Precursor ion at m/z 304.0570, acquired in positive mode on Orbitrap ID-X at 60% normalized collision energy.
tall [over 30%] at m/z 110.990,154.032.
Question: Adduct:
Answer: [M+H]+
Question: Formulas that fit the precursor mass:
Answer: C14H13N3OS2 (-0.9 ppm), C12H15FNO3PS (+1.0 ppm), C8H10ClN7O4 (+4.8 ppm); 30 CHNOPSFCl formulas within 5 ppm
Question: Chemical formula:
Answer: C14H13N3OS2
Question: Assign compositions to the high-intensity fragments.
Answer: 154.032 C7H8NOS+; 110.990 C5H3OS+
Question: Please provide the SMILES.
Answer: O=C(NCCn1ccc(-c2cccs2)n1)c1cccs1
